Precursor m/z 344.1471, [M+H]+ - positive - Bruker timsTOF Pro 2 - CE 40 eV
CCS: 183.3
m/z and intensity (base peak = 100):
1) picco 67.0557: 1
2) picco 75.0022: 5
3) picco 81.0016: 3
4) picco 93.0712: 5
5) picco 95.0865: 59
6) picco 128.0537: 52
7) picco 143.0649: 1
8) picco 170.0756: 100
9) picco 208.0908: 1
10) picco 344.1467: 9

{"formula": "C15H25N3O2S2", "smiles": "CS(=O)(=O)CC1CCC(Nc2nc(C3CCCC3)ns2)CC1"}
